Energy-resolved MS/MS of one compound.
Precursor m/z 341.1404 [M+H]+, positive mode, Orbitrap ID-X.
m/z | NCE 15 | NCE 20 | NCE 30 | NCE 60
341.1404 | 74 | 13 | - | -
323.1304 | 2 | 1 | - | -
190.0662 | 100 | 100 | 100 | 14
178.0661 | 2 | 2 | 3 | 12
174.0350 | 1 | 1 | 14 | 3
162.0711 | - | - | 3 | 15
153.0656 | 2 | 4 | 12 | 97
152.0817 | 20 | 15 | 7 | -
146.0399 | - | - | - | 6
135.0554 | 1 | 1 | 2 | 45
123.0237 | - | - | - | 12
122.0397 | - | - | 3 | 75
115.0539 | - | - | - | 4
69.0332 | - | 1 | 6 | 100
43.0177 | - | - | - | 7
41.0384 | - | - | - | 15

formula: C18H17FN4O2
smiles: O=C(NCCc1coc(-c2ccc(F)cc2)n1)c1n[nH]c2c1CCC2
